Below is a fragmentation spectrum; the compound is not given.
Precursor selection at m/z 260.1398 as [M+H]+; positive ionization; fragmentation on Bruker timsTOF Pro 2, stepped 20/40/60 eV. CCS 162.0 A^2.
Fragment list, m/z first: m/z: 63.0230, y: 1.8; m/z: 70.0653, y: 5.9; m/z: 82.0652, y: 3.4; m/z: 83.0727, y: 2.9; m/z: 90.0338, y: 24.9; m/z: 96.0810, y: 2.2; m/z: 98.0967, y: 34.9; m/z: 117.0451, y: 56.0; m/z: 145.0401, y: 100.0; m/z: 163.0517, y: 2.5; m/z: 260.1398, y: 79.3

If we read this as [M+H]+, the neutral should be 260.1398 - 1.0073 = 259.1325 Da.
Candidate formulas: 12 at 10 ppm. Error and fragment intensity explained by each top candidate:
C14H17N3O2 +1.7 ppm, 100%
C12H22NO3P -4.7 ppm, 89%
C9H18ClN7 +5.0 ppm, 66%
C13H22ClNO2 -5.3 ppm, 89%
C7H14FN9O +7.7 ppm, 75%
C14H17N3O2 explains the most fragment signal, so it is taken as the formula (+1.7 ppm, 8 rings plus double bonds).
Fragment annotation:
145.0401 C8H5N2O+, loss of C6H13NO
117.0451 C7H5N2+, loss of C7H13NO2
98.0967 C6H12N+, loss of C8H6N2O2
82.0652 C5H8N+, loss of C9H10N2O2
70.0653 C4H8N+, loss of C10H10N2O2; pyrrolinium (proline/pyrrolidine immonium)
Pieces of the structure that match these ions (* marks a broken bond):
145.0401 *C(=O)c1ccn2cncc2c1
117.0451 *c1ccn2cncc2c1
98.0967 *CC1CCN(C)C1
82.0652 *C1CCN(C)C1
The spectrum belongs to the C14H17N3O2 compound C(=O)(OCC1CCN(C)C1)c1ccn2cncc2c1.
